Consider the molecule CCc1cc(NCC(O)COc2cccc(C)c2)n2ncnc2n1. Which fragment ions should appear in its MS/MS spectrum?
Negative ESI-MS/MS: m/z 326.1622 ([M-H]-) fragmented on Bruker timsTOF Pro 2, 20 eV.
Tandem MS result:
# M/Z	Abund
107.0493	42.0
147.0673	3.1
162.0783	4.7
188.0944	31.3
218.1047	100.0
326.1622	28.8
